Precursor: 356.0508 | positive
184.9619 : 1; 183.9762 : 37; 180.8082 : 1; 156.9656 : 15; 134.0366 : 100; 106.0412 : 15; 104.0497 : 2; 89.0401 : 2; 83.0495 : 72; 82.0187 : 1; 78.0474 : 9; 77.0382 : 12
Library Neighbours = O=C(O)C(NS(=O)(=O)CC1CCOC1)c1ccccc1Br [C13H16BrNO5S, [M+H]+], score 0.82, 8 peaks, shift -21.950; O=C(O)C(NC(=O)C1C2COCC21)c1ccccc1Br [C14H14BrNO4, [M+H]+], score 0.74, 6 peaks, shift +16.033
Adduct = [M+H]+
Formula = C15H18BrNO4
Smiles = CC1CC(C(=O)NC(C(=O)O)c2ccccc2Br)C(C)O1
Name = 2-(2-bromophenyl)-2-[(2,5-dimethyloxolan-3-yl)formamido]acetic acid
Instrument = Bruker timsTOF Pro 2
Collision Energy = 60 eV
Ccs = 169.3
